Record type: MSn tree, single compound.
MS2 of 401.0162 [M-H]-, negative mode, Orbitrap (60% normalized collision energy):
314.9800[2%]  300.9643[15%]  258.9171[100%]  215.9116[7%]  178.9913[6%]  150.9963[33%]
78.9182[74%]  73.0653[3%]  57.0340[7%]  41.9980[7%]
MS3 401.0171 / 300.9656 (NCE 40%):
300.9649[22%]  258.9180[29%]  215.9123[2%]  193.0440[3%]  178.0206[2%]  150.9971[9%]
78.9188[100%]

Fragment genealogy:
C15H18BrN2O4S-, minus C5H8O2 gives C10H10BrN2O2S-
Candidate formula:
C15H19BrN2O4S
Which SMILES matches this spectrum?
Cc1c(Br)sc2[nH]c(=O)n(C(C)(C)C(=O)OC(C)(C)C)c(=O)c12
